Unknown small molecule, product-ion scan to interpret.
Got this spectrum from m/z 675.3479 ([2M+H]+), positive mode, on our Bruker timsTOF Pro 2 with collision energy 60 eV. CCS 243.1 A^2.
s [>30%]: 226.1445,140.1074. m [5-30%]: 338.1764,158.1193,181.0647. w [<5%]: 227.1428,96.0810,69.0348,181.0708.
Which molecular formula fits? C18H24FNO4
Which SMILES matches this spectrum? O=C(O)CCC1CCCN(C(=O)CCCOc2ccccc2F)C1
